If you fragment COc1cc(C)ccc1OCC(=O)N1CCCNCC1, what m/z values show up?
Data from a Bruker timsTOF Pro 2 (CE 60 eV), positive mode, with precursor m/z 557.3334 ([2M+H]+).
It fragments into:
82.066 21
83.074 27
98.085 13
99.056 6
99.093 38
100.077 8
101.108 65
113.109 6
121.064 7
127.088 24
137.060 9
141.104 10
151.076 71
179.074 10
236.129 38
261.160 34
279.171 100
CCS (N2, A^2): 231.2
